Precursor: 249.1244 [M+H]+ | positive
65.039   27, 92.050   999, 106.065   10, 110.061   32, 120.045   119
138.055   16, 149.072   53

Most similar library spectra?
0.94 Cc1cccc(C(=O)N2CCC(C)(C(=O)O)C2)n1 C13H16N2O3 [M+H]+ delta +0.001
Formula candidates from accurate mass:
C10H17FN2O4 (-0.5 ppm), C13H16N2O3 (+4.2 ppm), C7H17N6O2P (+8.3 ppm); 11 CHNOPSFCl formulas within 10 ppm
Give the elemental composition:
C13H16N2O3
Write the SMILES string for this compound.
C1CC1CN(CC(=O)O)C(=O)c1cccc(C)n1
MS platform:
Bruker timsTOF Pro 2
CE:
40 eV
